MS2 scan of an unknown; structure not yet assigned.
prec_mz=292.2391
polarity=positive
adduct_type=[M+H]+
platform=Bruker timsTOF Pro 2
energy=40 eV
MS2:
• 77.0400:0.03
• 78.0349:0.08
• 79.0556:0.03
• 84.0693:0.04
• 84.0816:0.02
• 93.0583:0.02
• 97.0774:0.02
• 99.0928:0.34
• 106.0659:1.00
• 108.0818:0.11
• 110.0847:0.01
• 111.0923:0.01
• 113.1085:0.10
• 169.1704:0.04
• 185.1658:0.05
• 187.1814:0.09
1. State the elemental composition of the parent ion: C17H30N3O+
2. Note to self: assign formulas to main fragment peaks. 187.1814 C10H23N2O+; 113.1085 C6H13N2+; 108.0818 C7H10N+; 106.0659 C7H8N+; 99.0928 C5H11N2+
3. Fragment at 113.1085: C6H13N2+
4. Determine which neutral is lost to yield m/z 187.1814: C7H7N
5. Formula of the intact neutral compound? C17H29N3O
6. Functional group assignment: alcohol, tertiary amine, pyridine, piperazine
7. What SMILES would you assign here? CC(c1cccnc1)N1CCN(CC(O)C(C)(C)C)CC1
8. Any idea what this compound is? 3,3-dimethyl-1-{4-[1-(pyridin-3-yl)ethyl]piperazin-1-yl}butan-2-ol
